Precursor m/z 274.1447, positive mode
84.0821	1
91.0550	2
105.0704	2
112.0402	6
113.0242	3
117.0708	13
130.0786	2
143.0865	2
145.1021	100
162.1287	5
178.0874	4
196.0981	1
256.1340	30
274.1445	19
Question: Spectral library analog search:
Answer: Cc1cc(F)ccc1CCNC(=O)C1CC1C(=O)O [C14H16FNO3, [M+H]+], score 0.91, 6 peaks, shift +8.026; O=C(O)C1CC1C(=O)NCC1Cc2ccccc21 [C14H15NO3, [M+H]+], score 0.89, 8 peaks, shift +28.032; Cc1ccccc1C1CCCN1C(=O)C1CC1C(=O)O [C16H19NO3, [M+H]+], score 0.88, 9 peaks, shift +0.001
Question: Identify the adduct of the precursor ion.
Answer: [M+H]+
Question: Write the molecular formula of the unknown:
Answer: C16H19NO3
Question: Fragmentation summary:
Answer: 256.1340 C16H18NO2+; 162.1287 C11H16N+; 145.1021 C11H13+; 117.0708 C9H9+; 112.0402 C5H6NO2+
Question: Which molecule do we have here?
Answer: 2-[(3-methyl-3-phenylcyclobutyl)carbamoyl]cyclopropane-1-carboxylic acid
Question: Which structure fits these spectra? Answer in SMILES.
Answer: CC1(c2ccccc2)CC(NC(=O)C2CC2C(=O)O)C1
Question: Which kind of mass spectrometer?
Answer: Bruker timsTOF Pro 2
Question: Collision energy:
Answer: 20 eV
